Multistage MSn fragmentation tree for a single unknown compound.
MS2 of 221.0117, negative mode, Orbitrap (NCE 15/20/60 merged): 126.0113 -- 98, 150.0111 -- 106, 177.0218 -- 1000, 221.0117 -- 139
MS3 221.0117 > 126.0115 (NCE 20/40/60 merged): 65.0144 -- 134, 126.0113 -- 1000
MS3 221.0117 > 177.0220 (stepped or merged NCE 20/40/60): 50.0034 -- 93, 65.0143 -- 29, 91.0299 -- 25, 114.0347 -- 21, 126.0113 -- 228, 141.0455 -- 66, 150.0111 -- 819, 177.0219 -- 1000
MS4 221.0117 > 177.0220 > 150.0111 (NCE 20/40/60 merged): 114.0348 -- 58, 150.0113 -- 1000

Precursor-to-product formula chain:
C10H6ClN2O2- -(CO2)-> C9H6ClN2- -(CHN)-> C8H5ClN-
Identify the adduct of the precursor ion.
[M-H]-
What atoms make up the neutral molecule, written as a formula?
C10H7ClN2O2
SMILES:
O=C(O)c1cnn(-c2cccc(Cl)c2)c1
